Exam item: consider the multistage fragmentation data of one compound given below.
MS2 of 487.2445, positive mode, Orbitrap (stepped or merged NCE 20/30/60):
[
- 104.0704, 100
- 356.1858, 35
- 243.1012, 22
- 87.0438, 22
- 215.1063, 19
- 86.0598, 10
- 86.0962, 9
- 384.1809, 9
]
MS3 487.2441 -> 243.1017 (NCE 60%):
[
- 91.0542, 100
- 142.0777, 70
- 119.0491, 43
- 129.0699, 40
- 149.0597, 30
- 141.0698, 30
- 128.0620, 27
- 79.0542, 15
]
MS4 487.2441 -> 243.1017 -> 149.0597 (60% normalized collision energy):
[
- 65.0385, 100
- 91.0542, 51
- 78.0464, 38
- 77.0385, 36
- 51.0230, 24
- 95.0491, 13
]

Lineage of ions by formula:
C26H35N2O7+ -(C11H20N2O4)-> C15H15O3+
Q: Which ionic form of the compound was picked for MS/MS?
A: [M+H]+
Q: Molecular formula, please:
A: C26H34N2O7
Q: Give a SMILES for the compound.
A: Cc1c(OCC(=O)NC(CC(C)C)C(=O)NCCCC(=O)O)ccc2c3c(c(=O)oc12)CCCC3
Q: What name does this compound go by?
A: EiM07-17383
